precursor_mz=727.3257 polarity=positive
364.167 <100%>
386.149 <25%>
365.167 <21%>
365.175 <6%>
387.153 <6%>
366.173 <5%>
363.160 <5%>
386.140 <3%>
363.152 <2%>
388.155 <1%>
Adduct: [2M+H]+
Formula: C21H21N3O3
Precursor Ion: C42H43N6O6+
Rdbe: 13
Instrument: Bruker timsTOF Pro 2
Collision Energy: 20 eV
Ccs: 258.3
